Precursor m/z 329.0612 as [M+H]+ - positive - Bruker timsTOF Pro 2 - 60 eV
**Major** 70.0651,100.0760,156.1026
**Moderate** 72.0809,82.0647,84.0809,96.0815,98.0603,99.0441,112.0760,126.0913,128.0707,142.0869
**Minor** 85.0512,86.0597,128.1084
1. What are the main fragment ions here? 156.1026 C8H14NO2+; 100.0760 C5H10NO+; 70.0651 C4H8N+
2. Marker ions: 100.0760 = methylene-morpholinium
3. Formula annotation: C12H17BrN4O2
4. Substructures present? tertiary amine; aniline nitrogen; morpholine; pyrimidine; aryl bromide
5. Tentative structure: C1OCCN2CCOCC12CNc1ncc(Br)cn1
6. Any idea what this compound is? 5-bromo-N-({hexahydro-1H-[1,4]oxazino[3,4-c][1,4]oxazin-9a-yl}methyl)pyrimidin-2-amine
